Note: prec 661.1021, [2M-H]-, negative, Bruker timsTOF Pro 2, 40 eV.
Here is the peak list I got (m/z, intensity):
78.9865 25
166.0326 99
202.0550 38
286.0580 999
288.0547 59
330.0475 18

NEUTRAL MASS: 331.0548
FORMULA: C13H17NO5S2
SMILES: CC(CS(C)(=O)=O)N(C(=O)c1ccc(C(=O)O)s1)C1CC1
